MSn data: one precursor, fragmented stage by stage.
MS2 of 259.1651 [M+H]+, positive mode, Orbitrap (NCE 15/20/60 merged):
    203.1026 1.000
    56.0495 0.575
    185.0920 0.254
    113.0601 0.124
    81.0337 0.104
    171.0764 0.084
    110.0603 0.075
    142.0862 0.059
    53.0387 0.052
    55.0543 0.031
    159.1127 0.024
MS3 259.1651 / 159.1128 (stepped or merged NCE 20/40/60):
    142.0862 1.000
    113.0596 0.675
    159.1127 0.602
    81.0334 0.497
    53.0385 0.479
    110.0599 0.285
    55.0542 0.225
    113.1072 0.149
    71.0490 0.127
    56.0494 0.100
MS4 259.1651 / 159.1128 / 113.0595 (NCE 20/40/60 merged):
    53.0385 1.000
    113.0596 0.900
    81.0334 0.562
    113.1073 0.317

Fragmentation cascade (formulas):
C12H23N2O4+, minus C5H8O2 gives C7H15N2O2+, minus CH6N2 gives C6H9O2+
Neutral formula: C12H22N2O4
Suggested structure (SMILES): COC(=O)C1CN(C(=O)OC(C)(C)C)CCC1N
